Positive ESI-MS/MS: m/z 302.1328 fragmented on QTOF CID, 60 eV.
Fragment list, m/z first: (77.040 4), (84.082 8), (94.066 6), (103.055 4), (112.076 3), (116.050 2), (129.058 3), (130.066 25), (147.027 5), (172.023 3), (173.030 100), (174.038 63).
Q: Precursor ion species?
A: [M+H]+
Q: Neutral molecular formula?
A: C16H19N3OS
Q: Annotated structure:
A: O=C(NC(c1ccccc1)c1nccs1)C1CCNCC1
